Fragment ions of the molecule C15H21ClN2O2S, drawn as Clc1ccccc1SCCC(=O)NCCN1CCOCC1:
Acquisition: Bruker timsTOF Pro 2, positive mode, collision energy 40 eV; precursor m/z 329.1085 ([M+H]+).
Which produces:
over 30%: 242.0408 [C11H13ClNOS+]	156.9881 [C7H6ClS+]	98.0602 [C5H8NO+] | 5 to 30%: 198.0144 [C9H9ClNS+]	171.0036 [C8H8ClS+]	165.0349	136.0344 [C8H8S+]	114.0916 [C6H12NO+]
